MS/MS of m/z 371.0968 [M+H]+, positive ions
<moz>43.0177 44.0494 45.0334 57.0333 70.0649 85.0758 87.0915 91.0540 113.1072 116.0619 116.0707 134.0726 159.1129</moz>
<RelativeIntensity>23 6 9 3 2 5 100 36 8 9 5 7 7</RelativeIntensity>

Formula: C16H23BrN2O3
Rdbe: 6
Groups: amide, alcohol, tertiary amine, benzene ring, piperazine, aryl bromide
Smiles: CC(O)C(=O)N1CCN(C(C)(CO)c2ccc(Br)cc2)CC1
Instrument: Orbitrap ID-X
Collision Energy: NCE 60%
